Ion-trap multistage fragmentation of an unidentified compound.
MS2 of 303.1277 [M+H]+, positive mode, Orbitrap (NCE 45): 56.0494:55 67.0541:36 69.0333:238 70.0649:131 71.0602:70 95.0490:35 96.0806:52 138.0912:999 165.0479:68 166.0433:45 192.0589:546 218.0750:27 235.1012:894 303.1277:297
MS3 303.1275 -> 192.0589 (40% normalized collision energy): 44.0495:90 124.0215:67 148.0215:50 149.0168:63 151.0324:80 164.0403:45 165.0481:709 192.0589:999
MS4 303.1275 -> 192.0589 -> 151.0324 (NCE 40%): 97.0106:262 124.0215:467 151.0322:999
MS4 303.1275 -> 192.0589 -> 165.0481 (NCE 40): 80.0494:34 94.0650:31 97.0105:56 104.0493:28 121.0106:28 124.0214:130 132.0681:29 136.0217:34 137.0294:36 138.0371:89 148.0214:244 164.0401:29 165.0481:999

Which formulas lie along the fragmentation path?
C15H19N4OS+ -(C6H9NO)-> C9H10N3S+ -(C2H3N)-> C7H7N2S+
C15H19N4OS+ -(C6H9NO)-> C9H10N3S+ -(CHN)-> C8H9N2S+
Formula	C15H18N4OS
Smiles	Cc1csc2c(N3CCN(C(=O)C4CC4)CC3)ncnc12
Name	1-cyclopropanecarbonyl-4-{7-methylthieno[3,2-d]pyrimidin-4-yl}piperazine
